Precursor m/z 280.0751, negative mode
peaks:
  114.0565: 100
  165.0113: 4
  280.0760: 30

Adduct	[M-H]-
Formula	C14H16ClNO3
Groups	carboxylic acid, amide, benzene ring, pyrrolidine, aryl chloride
Smiles	C1CC(C(=O)O)N(C(=O)CCc2cccc(Cl)c2)C1
Instrument	Bruker timsTOF Pro 2
Collision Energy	20 eV
Ccs	166.7
